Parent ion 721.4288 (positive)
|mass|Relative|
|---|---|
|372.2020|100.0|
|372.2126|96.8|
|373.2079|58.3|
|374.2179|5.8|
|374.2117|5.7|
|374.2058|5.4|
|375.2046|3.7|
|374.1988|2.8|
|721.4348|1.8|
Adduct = [2M+Na]+
Formula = C19H31N3OS
Precursor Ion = C38H62N6NaO2S2+
Rdbe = 6
Instrument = Bruker timsTOF Pro 2
Collision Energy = 20 eV
Ccs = 278.4
